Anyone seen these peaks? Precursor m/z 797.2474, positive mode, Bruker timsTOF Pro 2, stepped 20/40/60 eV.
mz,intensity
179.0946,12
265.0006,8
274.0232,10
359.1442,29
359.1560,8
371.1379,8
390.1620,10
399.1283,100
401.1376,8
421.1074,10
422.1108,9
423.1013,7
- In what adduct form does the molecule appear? [2M+H]+
- Candidate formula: C20H19FN4O2S
- Proposed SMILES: Cc1sc(C(=O)N2CCN(c3cnn(C)c3)C(=O)C2)cc1-c1ccc(F)cc1
